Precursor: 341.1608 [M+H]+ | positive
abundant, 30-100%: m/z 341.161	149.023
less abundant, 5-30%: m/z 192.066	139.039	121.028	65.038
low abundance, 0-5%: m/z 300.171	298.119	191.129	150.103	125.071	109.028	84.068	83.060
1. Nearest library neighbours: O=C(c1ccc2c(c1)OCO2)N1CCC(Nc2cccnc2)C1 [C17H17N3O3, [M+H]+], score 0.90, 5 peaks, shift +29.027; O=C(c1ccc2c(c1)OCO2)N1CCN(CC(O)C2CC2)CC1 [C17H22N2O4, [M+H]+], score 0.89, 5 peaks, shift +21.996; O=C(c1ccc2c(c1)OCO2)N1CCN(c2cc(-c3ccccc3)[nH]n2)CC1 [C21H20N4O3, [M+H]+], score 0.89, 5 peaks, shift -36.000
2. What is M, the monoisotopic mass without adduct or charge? 340.1535
3. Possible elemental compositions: C18H20N4O3 (0.0 ppm), C9H22FN8O3P (-0.4 ppm), C10H21F5N4O3 (+0.4 ppm), C11H26ClN6O2P (-2.4 ppm); 26 CHNOPSFCl formulas within 5 ppm
4. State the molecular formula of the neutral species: C18H20N4O3
5. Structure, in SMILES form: Cc1cnc(CN2CCN(C(=O)c3ccc4c(c3)OCO4)CC2)nc1
6. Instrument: Orbitrap ID-X, MSn scans merged into one pseudo-MS2
7. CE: NCE 15/20/30/40/60 merged
